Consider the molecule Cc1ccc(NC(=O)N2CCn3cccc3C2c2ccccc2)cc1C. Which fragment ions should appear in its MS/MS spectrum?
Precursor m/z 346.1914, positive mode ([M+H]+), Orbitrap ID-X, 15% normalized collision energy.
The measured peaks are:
182.0964 <3.0> = C13H12N+
191.1176 <19.3> = C11H15N2O+
199.1227 <100.0> = C13H15N2+
225.1021 <9.2> = C14H13N2O+
279.1493 <6.4> = C18H19N2O+
346.1903 <40.2> = C22H24N3O+
